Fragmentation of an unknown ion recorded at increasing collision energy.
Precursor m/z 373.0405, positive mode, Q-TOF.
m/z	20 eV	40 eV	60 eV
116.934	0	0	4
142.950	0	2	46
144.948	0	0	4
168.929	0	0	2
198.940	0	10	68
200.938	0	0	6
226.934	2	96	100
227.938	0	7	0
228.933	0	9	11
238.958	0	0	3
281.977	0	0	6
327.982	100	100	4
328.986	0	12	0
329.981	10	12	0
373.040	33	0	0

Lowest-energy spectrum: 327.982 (C12H11BrNO5+) on top. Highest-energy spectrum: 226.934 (C8H4BrO3+) on top.
ADDUCT	[M+H]+
FRAGMENTS	327.982 C12H11BrNO5+; 226.934 C8H4BrO3+; 198.940 C7H4BrO2+; 142.950 C5H4Br+
FORMULA	C14H17BrN2O5
SMILES	CN(C)CCN(CC(=O)O)C(=O)c1cc(Br)c2c(c1)OCO2
